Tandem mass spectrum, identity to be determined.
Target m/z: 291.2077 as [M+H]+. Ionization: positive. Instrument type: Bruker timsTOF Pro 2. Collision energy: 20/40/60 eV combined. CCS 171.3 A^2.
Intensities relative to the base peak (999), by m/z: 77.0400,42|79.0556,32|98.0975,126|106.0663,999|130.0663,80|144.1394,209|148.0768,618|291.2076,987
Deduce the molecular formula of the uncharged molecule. C17H26N2O2. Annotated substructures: amide; tertiary amine; benzene ring; piperidine. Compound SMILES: c1ccc(NC(C)=O)c(CN2CCC(COCC)CC2)c1.
